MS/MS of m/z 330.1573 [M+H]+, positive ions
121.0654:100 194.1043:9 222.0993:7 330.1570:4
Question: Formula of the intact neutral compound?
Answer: C16H19N5O3
Question: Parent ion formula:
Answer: C16H20N5O3+
Question: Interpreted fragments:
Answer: 222.0993 C9H12N5O2+; 194.1043 C8H12N5O+; 121.0654 C8H9O+
Question: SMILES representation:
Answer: COc1ccc(CN2CCC(NC(=O)c3cnn(C)n3)C2=O)cc1
Question: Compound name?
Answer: N-{1-[(4-methoxyphenyl)methyl]-2-oxopyrrolidin-3-yl}-2-methyl-2H-1,2,3-triazole-4-carboxamide
Question: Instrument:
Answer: Bruker timsTOF Pro 2
Question: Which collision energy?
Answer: 20 eV
